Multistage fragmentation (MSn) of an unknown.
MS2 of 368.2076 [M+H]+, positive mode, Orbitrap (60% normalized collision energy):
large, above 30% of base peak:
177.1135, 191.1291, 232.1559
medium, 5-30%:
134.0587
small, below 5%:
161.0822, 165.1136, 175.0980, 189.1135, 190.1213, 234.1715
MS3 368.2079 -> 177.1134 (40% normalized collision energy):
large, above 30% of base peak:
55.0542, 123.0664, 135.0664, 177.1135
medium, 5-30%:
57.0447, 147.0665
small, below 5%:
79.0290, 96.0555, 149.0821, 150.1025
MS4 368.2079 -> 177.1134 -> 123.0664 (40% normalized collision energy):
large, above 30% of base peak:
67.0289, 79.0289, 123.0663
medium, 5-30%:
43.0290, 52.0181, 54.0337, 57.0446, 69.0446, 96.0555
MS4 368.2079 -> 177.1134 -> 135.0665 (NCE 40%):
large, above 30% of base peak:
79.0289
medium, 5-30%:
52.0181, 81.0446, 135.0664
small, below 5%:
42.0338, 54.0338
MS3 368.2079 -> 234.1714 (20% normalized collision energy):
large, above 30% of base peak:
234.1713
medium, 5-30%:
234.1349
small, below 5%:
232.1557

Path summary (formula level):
C20H26N5O2+ -(C11H13NO2)-> C9H13N4+ -(C4H6)-> C5H7N4+
C20H26N5O2+ -(C11H13NO2)-> C9H13N4+ -(C3H6)-> C6H7N4+
C20H26N5O2+ -(C8H6O2)-> C12H20N5+
Deduce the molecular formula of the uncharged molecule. C20H25N5O2. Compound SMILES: CCC1CN2C=NC(N3CCN(C(=O)COc4ccccc4)CC3)=CC2=N1. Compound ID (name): 1-(4-{2-ETHYL-2H,3H-IMIDAZO[1,2-C]PYRIMIDIN-7-YL}PIPERAZIN-1-YL)-2-PHENOXYETHAN-1-ONE.
